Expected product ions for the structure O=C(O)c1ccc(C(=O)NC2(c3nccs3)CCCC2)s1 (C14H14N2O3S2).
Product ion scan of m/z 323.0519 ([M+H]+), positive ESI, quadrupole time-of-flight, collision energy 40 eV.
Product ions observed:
TALL [above 30% of base peak]	152.0538 [C8H10NS+]
MEDIUM [5-30%]	86.0063 [C3H4NS+]; 124.0220 [C6H6NS+]; 154.9806 [C6H3O3S+]
SHORT [below 5%]	154.0499; 150.0374 [C8H8NS+]; 67.0550 [C5H7+]; 98.0067 [C4H4NS+]; 137.0300 [C7H7NS+]; 118.0661
Collision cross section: 172.4
